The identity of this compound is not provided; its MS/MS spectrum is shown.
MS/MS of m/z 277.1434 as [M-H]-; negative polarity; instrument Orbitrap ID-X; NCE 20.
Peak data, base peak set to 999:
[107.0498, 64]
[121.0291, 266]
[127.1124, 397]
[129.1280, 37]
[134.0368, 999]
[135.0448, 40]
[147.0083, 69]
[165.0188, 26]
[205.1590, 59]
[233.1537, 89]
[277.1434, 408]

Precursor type [M-H]-; M(neutral) = 277.1434 + 1.0073 = 278.1507 Da.
7 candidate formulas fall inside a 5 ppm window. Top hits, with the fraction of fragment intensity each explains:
C9H19FN6O3 +1.5 ppm, 73%
C14H24F2OS -3.3 ppm, 32%
C16H22O4 -4.1 ppm, 100%
C14H21F3O2 +4.7 ppm, 24%
best_formula=C16H22O4 ppm_error=-4.1 rdbe=6
Key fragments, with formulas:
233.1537 C15H21O2-, loss of carbon dioxide (CO2)
147.0083 C8H3O3-, loss of C8H18O
134.0368 C8H6O2-, loss of C8H15O2
127.1124 C8H15O-, loss of C8H6O3
121.0291 C7H5O2-, loss of C9H16O2
Rough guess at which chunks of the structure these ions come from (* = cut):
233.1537 *c1ccccc1C(=O)OCC(CC)CCCC
147.0083 *C(=O)c1ccccc1C(=O)O
134.0368 *COC(=O)c1ccccc1*
127.1124 *OCC(CC)CCCC
Natural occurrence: Eichhornia crassipes, Artemisia baldshuanica
The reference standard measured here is 2-[(2~{S})-2-ethylhexoxy]carbonylbenzoic acid, C16H22O4, CCCCC(CC)COC(=O)c1ccccc1C(=O)O.
